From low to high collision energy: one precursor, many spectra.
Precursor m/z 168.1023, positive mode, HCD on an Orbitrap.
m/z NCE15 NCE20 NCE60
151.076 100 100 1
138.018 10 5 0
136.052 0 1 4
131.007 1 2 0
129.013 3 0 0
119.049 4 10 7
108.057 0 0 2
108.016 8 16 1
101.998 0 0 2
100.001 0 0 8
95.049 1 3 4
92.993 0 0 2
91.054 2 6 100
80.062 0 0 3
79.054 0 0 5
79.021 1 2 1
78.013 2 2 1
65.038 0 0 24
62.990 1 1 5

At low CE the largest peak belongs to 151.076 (C9H11O2+); by high CE, 91.054 (C7H7+) is largest.
Q: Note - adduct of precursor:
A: [M+H]+
Q: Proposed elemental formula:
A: C9H13NO2
Q: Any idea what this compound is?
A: 4-(2-Aminoethyl)-2-methoxyphenol
Q: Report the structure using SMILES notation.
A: COc1cc(CCN)ccc1O
Q: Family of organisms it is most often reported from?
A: Cactaceae
